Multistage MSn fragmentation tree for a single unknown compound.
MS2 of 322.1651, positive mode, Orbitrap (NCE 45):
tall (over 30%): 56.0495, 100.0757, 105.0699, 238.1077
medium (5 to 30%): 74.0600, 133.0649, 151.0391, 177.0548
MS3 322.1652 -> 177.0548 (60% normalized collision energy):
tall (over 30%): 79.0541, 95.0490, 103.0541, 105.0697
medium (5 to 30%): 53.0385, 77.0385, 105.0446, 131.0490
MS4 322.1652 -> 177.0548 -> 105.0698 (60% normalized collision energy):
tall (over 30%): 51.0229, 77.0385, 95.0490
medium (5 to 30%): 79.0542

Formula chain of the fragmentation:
C17H24NO5+ -(C7H15NO2)-> C10H9O3+ -(C2O3)-> C8H9+
ADDUCT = [M+H]+
FORMULA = C17H23NO5
SMILES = O=C(O)c1ccc(OCC(O)CN2CCOCC23CCC3)cc1
